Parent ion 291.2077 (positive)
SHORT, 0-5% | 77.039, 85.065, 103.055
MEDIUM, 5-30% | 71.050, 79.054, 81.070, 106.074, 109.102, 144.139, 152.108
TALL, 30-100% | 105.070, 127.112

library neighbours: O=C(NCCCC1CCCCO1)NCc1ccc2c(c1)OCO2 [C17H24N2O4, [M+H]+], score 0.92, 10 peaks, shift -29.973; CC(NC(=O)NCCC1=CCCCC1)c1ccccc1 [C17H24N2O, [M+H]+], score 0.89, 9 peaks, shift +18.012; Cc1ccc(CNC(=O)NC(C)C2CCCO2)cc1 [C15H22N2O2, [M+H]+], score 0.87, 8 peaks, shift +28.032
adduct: [M+H]+
neutral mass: 290.1994
candidate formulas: C15H31O3P (-2.3 ppm), C17H26N2O2 (+3.4 ppm), C10H23FN8O (+8.7 ppm); 9 CHNOPSFCl formulas within 10 ppm
formula: C17H26N2O2
diagnostic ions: 77.039 = phenyl
smiles: Cc1ccccc1CNC(=O)NCCCC1CCCCO1
instrument: Bruker timsTOF Pro 2
collision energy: 40 eV
ccs: 169.7
